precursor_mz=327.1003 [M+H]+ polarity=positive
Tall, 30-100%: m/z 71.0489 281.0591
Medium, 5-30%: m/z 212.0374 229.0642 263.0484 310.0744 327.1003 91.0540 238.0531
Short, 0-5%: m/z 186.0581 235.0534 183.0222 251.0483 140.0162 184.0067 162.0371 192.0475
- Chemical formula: C14H18N2O5S
- Major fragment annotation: 281.0591 C12H13N2O4S+; 263.0484 C12H11N2O3S+; 229.0642 C9H13N2O3S+; 212.0374 C9H10NO3S+; 71.0489 C4H7O+
- Which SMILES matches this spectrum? Cc1c(C(=O)OCC)sc(NC(=O)C2CCCO2)c1C(N)=O
- MS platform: Orbitrap ID-X
- Which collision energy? NCE 30%
